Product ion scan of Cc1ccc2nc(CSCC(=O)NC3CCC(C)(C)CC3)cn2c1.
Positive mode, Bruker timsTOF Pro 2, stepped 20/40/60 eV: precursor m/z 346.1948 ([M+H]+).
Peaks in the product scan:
strong (>30%): 145.077 [C9H9N2+] 346.196 [C19H28N3OS+]
medium (5-30%): 92.050 [C6H6N+] 119.061 [C7H7N2+] 133.077 [C8H9N2+] 177.049 [C9H9N2S+] 219.059 [C11H11N2OS+]
weak (<5%): 191.064 [C10H11N2S+]
Collision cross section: 193.7
